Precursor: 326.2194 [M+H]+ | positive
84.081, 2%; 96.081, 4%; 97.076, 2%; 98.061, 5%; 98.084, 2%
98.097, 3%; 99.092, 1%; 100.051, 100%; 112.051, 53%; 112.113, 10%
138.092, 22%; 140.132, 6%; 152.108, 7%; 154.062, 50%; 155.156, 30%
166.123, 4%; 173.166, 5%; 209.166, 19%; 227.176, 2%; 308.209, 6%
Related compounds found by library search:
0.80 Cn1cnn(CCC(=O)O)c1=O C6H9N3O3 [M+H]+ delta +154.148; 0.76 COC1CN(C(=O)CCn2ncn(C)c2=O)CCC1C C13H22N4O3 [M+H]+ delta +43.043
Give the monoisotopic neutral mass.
325.2114
Candidate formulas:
C15H27N5O3 (+2.3 ppm), C14H31NO7 (+6.4 ppm), C15H30ClF2N3 (+7.7 ppm), C12H31N5O3S (-8.1 ppm); 14 CHNOPSFCl formulas within 10 ppm
What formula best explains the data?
C15H27N5O3
Peak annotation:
154.062 C6H8N3O2+; 112.051 C4H6N3O+; 100.051 C3H6N3O+
What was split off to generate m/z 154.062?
C9H20N2O
RDBE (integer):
5
Contained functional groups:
amide; alcohol; tertiary amine; piperazine
Suggested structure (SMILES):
CC1CN(CC(C)(C)O)CCN1C(=O)CCn1ncn(C)c1=O
Instrument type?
Bruker timsTOF Pro 2
Collision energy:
40 eV
Collision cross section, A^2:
170.6
